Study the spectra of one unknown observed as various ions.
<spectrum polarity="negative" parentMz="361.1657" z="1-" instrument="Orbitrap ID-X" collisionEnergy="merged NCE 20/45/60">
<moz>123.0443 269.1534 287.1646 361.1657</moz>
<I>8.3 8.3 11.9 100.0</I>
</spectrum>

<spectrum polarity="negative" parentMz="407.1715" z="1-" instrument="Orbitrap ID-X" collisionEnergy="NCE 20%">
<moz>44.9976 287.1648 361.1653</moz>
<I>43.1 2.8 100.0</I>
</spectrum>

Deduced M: 362.1730 from 361.1657 as [M-H]-, 362.1733 from 407.1715 as [M+HCOO]-.
{"formula": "C20H26O6", "fragments": "from the [M-H]- precursor, 287.1646 C18H23O3-, 269.1534 C18H21O2-, 123.0443 C7H7O2-", "name": "Enmein, 13-deoxy-19-hydroxy-, (19R)-", "smiles": "C=C1C(=O)C23C(=O)OC4CCC(C)(C)C5C(O)OCC45C2CCC1C3O"}
